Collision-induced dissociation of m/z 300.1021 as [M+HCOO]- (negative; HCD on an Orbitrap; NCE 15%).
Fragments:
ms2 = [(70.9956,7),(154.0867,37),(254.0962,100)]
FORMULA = C11H17N3O2S
PRECURSOR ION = C12H18N3O4S-
FRAGMENTS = 254.0962 C11H16N3O2S-; 154.0867 C8H12NO2-
NEUTRAL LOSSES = CH2O2 (formic acid from the adduct) to 254.0962
GROUPS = amide, alcohol
SMILES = C1CCC(O)(CNC(=O)c2snnc2C)CC1
